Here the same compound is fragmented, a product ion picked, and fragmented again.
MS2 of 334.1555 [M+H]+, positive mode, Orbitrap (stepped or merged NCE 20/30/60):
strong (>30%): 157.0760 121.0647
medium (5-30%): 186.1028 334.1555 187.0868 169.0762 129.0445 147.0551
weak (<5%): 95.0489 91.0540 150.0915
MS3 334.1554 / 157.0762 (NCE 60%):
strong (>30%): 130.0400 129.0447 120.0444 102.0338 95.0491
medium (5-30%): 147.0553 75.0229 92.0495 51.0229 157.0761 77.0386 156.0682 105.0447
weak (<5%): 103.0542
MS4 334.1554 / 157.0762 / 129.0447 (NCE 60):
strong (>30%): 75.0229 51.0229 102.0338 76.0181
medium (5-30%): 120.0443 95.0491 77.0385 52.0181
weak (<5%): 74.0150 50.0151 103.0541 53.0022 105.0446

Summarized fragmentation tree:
C20H20N3O2+, minus C10H11NO2 gives C10H9N2+, minus C2H4 gives C8H5N2+
Formula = C20H19N3O2
Smiles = COc1ccc(CC(=O)N2CC(c3cnc4ccccc4n3)C2)cc1
